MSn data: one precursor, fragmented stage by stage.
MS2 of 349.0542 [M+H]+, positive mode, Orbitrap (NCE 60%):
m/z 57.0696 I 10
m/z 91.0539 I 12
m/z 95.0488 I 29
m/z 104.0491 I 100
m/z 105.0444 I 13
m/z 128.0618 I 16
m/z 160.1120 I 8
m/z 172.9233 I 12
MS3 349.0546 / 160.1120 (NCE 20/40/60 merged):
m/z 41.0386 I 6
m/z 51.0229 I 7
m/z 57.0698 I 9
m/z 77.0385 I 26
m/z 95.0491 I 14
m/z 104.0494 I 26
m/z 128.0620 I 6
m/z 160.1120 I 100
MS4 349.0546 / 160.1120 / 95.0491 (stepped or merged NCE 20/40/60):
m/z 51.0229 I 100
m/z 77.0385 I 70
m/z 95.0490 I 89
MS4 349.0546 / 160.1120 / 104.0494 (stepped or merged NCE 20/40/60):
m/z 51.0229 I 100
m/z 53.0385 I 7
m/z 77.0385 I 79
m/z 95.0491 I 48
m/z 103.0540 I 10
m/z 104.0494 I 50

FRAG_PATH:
C16H18BrN2O2+, minus C5H4BrNO2 gives C11H14N+, minus C4H8 gives C7H6N+
Q: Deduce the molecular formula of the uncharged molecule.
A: C16H17BrN2O2
Q: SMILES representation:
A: O=C(NN=C(CCCC)c1ccccc1)c1ccc(Br)o1
